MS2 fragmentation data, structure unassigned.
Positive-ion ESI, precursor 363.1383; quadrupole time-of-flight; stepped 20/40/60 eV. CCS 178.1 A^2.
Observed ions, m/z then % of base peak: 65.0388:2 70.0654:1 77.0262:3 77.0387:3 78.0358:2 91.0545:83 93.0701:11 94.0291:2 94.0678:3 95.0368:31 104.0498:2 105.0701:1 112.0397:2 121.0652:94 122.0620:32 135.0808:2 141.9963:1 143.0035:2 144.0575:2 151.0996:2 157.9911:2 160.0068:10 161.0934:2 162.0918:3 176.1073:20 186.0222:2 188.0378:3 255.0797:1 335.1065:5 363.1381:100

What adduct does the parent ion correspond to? [M+H]+. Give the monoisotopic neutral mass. 362.1300. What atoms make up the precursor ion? C18H23N2O4S+. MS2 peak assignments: 335.1065 C16H19N2O4S+; 176.1073 C11H14NO+; 160.0068 C5H6NO3S+; 121.0652 C8H9O+; 95.0368 C5H5NO+; 93.0701 C7H9+; 91.0545 C7H7+; 77.0387 C6H5+. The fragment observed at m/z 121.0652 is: C8H9O+. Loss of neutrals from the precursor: C2H4 (ethylene) to 335.1065. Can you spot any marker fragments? 91.0545 = benzyl/tropylium; 77.0387 = phenyl. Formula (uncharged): C18H22N2O4S. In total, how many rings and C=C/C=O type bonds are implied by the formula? 9. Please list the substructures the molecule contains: methoxy, sulfonamide, benzene ring, pyridine. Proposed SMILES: CCOc1ccc(S(=O)(=O)N(Cc2ccccc2OC)C2CC2)cn1.
